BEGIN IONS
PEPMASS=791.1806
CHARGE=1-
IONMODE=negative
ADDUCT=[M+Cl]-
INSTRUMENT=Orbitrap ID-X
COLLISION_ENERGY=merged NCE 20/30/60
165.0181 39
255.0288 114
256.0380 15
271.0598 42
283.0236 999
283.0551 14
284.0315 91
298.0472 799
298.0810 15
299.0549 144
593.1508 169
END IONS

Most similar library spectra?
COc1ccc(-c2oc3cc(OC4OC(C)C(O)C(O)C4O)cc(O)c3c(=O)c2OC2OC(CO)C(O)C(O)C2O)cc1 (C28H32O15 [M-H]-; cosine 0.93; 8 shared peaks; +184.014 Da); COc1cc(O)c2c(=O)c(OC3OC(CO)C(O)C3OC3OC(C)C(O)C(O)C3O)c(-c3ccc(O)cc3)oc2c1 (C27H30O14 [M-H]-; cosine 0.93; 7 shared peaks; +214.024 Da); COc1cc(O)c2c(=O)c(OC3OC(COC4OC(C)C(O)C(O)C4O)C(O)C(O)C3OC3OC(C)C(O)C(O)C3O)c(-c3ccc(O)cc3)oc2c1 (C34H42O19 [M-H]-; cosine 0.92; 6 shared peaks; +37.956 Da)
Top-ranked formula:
C33H40O20
Proposed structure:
COc1cc(O)c2c(=O)c(OC3OC(CO)C(O)C(O)C3OC3OCC(O)(CO)C3O)c(-c3ccc(OC4OC(CO)C(O)C(O)C4O)cc3)oc2c1
Q: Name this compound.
Complanatoside b
